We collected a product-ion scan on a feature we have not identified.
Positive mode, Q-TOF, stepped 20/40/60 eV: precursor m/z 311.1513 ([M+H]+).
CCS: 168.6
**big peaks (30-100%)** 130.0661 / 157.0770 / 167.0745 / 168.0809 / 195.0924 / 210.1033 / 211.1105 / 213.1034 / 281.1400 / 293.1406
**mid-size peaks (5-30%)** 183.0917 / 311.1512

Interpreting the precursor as [M+H]+ gives M = 311.1513 - 1.0073, i.e. 310.1440 Da.
Considering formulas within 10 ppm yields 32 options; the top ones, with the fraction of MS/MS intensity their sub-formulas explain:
C8H20FN8O2P +3.0 ppm, 91%
C17H18N4O2 +3.4 ppm, 100%
C9H22N6O4S +5.5 ppm, 93%
C10H15FN10O +8.4 ppm, 100%
Tied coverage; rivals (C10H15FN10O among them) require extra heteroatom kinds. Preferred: C17H18N4O2, +3.4 ppm, RDBE 11.
Key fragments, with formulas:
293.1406 C17H17N4O+, loss of water (H2O)
281.1400 C16H17N4O+, loss of formaldehyde (CH2O)
213.1034 C13H13N2O+, loss of C4H6N2O
210.1033 C13H12N3+, loss of C4H7NO2
195.0924 C13H11N2+, loss of C4H8N2O2
183.0917 C12H11N2+, loss of C5H8N2O2
168.0809 C12H10N+, loss of C5H9N3O2
167.0745 C12H9N+, loss of C5H10N3O2
157.0770 C10H9N2+, loss of C7H10N2O2
Interpreted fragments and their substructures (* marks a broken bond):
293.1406 *CCC(NCc1cocn1)C(*)c1ccnn1-c1ccccc1
281.1400 *CC(NCc1cocn1)C(*)c1ccnn1-c1ccccc1
213.1034 *C1CCOC1c1ccnn1-c1ccccc1
157.0770 *C(*)c1ccnn1-c1ccccc1
Our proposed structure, c1ccc(-n2nccc2C2OCCC2NCc2cocn2)cc1, matches the formula C17H18N4O2.
